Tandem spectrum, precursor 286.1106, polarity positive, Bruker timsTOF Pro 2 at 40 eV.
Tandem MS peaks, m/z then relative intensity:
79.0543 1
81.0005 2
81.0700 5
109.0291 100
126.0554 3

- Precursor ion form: [M+H]+
- Molecular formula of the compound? C13H19NO4S
- Which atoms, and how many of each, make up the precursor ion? C13H20NO4S+
- Structure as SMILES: Cc1ccc(C(=O)NC2CCCCC2S(C)(=O)=O)o1
- Identify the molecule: N-[(1R,2R)-2-methanesulfonylcyclohexyl]-5-methylfuran-2-carboxamide
